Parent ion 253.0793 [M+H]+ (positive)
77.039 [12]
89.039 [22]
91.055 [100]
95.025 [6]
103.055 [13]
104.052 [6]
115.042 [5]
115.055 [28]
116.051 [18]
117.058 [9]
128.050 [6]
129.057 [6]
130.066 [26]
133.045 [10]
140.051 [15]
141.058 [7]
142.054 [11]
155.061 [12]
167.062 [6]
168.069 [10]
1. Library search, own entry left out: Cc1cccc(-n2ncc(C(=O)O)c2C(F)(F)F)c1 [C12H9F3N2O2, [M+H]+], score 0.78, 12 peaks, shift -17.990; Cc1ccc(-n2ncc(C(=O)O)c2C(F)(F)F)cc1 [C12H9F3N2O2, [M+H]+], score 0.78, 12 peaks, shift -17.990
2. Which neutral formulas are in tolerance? C10H15F2O3P (-2.6 ppm), C12H10F2N2O2 (+3.9 ppm), C6H13ClN6O3 (-6.9 ppm), C9H14F2N2O2S (-9.4 ppm); 20 CHNOPSFCl formulas within 10 ppm
3. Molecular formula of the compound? C12H10F2N2O2
4. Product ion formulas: 168.069 C11H8N2+, 141.058 C10H7N+, 89.039 C7H5+, 77.039 C6H5+
5. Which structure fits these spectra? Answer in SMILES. Cc1ccccc1-n1ncc(C(=O)O)c1C(F)F
6. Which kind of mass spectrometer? Bruker timsTOF Pro 2
7. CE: 60 eV
